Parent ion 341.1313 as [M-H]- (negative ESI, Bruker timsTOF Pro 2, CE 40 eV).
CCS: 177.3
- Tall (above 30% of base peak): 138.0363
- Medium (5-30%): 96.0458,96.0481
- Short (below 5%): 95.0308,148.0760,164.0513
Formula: C19H19FN2O3
Smiles: O=C(NCCC(=O)N1CCOc2ccccc2C1)c1cccc(F)c1
